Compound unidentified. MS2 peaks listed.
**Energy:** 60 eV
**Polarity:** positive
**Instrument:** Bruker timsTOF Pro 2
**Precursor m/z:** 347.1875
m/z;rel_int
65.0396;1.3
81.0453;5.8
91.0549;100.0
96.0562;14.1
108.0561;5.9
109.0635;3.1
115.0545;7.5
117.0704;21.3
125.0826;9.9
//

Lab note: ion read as [M+H]+, so M = 347.1875 - 1.0073 = 346.1802 Da.
43 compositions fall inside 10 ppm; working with C21H22N4O (+2.5 ppm; RDBE 13).
Breaking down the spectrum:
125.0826 C5H9N4+, loss of C16H14O
117.0704 C9H9+, loss of C12H14N4O
115.0545 C9H7+, loss of C12H16N4O
108.0561 C5H6N3+, loss of C16H17NO
96.0562 C4H6N3+, loss of C17H17NO
91.0549 C7H7+, loss of C14H16N4O; benzyl/tropylium
81.0453 C4H5N2+, loss of C17H18N2O
Fragment-to-structure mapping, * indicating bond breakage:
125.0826 *NCc1nccc(N)n1
108.0561 *Cc1nccc(N)n1
96.0562 *c1nccc(N)n1
81.0453 *c1ccnc(*)n1
So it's Nc1ccnc(CNC(=O)C(Cc2ccccc2)Cc2ccccc2)n1, which fits C21H22N4O.
